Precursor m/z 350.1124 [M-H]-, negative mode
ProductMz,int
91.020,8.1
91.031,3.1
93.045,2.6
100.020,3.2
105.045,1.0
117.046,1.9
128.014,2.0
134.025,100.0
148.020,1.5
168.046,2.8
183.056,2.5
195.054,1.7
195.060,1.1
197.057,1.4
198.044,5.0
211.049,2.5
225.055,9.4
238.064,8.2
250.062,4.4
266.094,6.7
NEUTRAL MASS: 351.1195
FORMULA: C17H16F3N3O2
FRAGMENTS: 266.094 C15H12N3O2-, 238.064 C13H8N3O2-, 134.025 C7H4NO2-
RDBE: 10
GROUPS: amide, benzene ring, pyridine, trifluoromethyl
SMILES: c1(OCC(F)(F)F)cccc(NC(=O)c2ccc(NC3CC3)nc2)c1
INSTRUMENT: Bruker timsTOF Pro 2
COLLISION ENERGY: 60 eV
CCS: 188.6
